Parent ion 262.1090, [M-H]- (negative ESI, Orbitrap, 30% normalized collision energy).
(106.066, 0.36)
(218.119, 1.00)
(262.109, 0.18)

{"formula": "C14H17NO4", "precursor_ion": "C14H16NO4-", "fragments": "218.119 C13H16NO2-, 106.066 C7H8N-", "smiles": "Cc1cc(NC(=O)C2CCOCC2)ccc1C(=O)O"}
